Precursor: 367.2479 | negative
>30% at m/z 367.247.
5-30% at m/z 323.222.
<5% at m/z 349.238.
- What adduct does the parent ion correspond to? [M-H]-
- Suggest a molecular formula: C21H36O5
- Any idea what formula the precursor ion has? C21H35O5-
- Which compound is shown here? Carboprost
- Structure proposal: CCCCCC(C)(O)C=CC1C(O)CC(O)C1CC=CCCCC(=O)O
- MS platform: Orbitrap ID-X
- CE: NCE 20
